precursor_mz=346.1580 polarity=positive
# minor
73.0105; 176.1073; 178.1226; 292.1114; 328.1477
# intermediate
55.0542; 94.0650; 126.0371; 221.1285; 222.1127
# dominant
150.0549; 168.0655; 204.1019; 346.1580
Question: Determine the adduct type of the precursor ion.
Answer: [M+H]+
Question: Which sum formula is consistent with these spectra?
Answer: C18H23N3O2S
Question: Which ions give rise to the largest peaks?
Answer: 221.1285 C12H17N2O2+; 204.1019 C12H14NO2+; 150.0549 C8H8NO2+; 126.0371 C6H8NS+; 94.0650 C6H8N+; 55.0542 C4H7+
Question: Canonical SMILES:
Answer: Cc1nc(CCNC(=O)c2c(C)cc(C)n(CC3CC3)c2=O)cs1
Question: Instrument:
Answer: Orbitrap ID-X
Question: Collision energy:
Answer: merged NCE 20/30/60
